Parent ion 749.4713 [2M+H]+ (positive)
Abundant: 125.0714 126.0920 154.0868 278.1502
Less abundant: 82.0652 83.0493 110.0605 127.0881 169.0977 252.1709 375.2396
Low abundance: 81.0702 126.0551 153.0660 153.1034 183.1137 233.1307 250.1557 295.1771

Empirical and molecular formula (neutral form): C20H30N4O3
Which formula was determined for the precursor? C40H61N8O6+
Determine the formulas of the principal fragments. 375.2396 C20H31N4O3+, 278.1502 C14H20N3O3+, 252.1709 C13H22N3O2+, 127.0881 C6H11N2O+, 126.0920 C7H12NO+, 125.0714 C6H9N2O+, 110.0605 C6H8NO+, 83.0493 C5H7O+
Ring/double-bond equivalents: 8
Functional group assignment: urea; piperidine
Canonical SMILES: O=C(NC1C2CCCC21)N1CCC(Cc2nc(C3CCOCC3)no2)CC1
Compound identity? N-[(1R,5S)-bicyclo[3.1.0]hexan-6-yl]-4-{[3-(oxan-4-yl)-1,2,4-oxadiazol-5-yl]methyl}piperidine-1-carboxamide
Which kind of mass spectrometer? Bruker timsTOF Pro 2
Collision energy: 60 eV
Collision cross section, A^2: 261.8
